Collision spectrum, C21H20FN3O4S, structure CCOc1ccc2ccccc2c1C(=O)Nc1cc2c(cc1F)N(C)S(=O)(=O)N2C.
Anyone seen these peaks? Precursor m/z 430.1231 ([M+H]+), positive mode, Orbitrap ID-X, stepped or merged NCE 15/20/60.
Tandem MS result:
115.054 64 C9H7+
143.049 89 C10H7O+
171.044 850 C11H7O2+
181.065 84 C13H9O+
199.075 999 C13H11O2+
430.124 52 C21H21FN3O4S+
